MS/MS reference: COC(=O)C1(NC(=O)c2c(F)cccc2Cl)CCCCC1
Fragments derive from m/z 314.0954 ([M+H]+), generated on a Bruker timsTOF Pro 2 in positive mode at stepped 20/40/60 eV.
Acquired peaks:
156.986 100 C7H3ClFO+
254.075 53 C13H14ClFNO+
128.991 20 C6H3ClF+
108.985 5
81.070 4 C6H9+
282.070 2 C14H14ClFNO2+
CCS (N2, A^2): 163.8
